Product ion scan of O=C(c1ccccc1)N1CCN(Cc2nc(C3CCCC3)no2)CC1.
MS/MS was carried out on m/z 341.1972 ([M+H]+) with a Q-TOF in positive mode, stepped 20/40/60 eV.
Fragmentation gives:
203.1192 : 100 C12H15N2O+ | 105.0341 : 51 C7H5O+ | 77.0398 : 11 C6H5+ | 148.0766 : 7 C9H10NO+ | 174.0920 : 2 C11H12NO+
Collision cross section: 190.6
